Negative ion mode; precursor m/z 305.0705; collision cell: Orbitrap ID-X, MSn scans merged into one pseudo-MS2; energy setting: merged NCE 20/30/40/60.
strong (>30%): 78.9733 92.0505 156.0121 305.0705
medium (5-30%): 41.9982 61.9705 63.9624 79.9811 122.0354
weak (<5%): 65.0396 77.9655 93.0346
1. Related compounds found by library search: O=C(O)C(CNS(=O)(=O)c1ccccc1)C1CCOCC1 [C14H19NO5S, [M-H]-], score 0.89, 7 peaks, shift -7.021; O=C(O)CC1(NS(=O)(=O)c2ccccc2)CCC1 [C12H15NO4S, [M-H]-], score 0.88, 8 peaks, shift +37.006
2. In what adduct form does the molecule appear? [M-H]-
3. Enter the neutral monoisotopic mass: 306.0787
4. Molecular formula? C13H14N4O3S
5. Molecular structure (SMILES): O=C(NCCNS(=O)(=O)c1ccccc1)c1cnccn1
